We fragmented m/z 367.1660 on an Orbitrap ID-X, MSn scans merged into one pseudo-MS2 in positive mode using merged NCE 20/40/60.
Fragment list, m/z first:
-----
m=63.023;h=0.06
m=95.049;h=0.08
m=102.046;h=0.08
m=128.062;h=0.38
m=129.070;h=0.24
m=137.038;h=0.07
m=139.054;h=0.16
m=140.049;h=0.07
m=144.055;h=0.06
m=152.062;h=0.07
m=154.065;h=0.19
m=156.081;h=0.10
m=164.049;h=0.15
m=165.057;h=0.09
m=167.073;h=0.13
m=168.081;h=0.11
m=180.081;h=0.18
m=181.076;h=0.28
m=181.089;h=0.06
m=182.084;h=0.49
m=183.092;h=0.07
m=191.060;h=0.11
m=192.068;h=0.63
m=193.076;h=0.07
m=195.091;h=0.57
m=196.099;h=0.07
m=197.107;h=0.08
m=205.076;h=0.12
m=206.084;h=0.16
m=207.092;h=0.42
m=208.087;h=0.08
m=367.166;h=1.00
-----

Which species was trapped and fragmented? [M+H]+
Which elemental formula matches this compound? C22H18N6
Which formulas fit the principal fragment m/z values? 207.092 C14H11N2+, 206.084 C14H10N2+, 182.084 C12H10N2+, 181.076 C12H9N2+, 154.065 C11H8N+, 139.054 C11H7+, 129.070 C10H9+, 128.062 C10H8+
Is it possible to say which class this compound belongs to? Benzene and substituted derivatives / Benzonitriles
Present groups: aniline nitrogen, nitrile, benzene ring, pyrimidine
Structure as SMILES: Cc1cc(C=CC#N)cc(C)c1Nc1ccnc(Nc2ccc(C#N)cc2)n1
Name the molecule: Rilpivirine
